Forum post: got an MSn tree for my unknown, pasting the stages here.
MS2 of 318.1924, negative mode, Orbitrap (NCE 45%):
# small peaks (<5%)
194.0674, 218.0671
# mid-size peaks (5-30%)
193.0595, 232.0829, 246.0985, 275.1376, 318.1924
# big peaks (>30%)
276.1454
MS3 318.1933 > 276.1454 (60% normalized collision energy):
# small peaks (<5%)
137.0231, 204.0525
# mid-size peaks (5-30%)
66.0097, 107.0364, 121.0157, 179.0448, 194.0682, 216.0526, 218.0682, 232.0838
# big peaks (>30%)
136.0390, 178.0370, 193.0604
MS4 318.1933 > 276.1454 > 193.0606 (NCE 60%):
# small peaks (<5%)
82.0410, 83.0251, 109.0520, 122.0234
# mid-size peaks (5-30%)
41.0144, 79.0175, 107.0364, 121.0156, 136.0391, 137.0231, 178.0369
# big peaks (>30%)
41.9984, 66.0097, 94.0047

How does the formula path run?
C16H24N5O2- -(C3H6)-> C13H18N5O2- -(C6H11)-> C7H7N5O2-
1. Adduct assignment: [M-H]-
2. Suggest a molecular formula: C16H25N5O2
3. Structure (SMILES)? CC(C)n1c(NC2CCCCC2)nc2c1c(=O)n(C)c(=O)n2C
